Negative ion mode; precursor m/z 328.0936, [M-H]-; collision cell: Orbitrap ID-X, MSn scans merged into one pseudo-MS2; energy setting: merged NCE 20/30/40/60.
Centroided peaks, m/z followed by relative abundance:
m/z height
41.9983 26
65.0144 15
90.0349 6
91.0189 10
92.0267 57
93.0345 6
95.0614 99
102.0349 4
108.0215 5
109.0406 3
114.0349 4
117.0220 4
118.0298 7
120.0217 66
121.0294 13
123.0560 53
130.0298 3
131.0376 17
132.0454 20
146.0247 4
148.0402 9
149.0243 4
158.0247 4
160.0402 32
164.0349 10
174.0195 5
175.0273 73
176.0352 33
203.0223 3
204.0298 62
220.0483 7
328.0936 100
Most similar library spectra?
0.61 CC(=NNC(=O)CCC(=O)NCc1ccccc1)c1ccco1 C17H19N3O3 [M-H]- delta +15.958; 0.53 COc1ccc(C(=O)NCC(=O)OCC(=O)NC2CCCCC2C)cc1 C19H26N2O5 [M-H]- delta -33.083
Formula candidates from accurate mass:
C16H15N3O5 (-0.9 ppm), C19H20ClNS (+1.1 ppm), C17H16FN3OS (+3.2 ppm), C15H18F2NO3P (+5.0 ppm); 28 CHNOPSFCl formulas within 5 ppm
So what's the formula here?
C16H15N3O5
Deduced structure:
CC(=NNC(=O)CNC(=O)c1ccc2c(c1)OCO2)c1ccco1
